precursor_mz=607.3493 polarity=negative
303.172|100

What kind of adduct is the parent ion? [2M-H]-. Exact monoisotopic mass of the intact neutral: 304.1787. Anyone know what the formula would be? C17H24N2O3. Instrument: Bruker timsTOF Pro 2. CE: 20 eV. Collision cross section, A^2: 241.1.
